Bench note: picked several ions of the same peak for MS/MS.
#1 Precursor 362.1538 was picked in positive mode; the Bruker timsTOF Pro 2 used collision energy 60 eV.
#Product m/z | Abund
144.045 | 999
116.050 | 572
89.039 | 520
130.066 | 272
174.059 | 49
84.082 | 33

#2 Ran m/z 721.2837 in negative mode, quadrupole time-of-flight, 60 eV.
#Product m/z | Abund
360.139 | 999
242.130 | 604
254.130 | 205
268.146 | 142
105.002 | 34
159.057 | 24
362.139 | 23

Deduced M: 361.1465 from 362.1538 as [M+H]+; 361.1455 from 721.2837 as [2M-H]-.
{"formula": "C18H23N3O3S", "fragments": "from the [M+H]+ precursor, 174.059 C7H12NO2S+, 144.045 C9H6NO+, 116.050 C8H6N+, 84.082 C5H10N+", "smiles": "O=C(c1cc2ccccc2[nH]1)N1CCC(N2CCS(=O)(=O)CC2)CC1"}
